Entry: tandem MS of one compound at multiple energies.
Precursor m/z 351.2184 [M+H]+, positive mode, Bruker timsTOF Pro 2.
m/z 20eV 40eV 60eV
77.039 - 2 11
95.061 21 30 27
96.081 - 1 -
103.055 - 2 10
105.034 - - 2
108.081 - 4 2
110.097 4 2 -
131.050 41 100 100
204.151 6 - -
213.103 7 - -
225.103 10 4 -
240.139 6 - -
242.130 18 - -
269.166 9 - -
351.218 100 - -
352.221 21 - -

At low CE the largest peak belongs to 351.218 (C21H27N4O+); by high CE, 131.050 (C9H7O+) is largest.
Formula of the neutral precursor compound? C21H26N4O. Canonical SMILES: c1c(CN(Cc2nccn2C)C2CC23CCNCC3)oc2ccccc12.
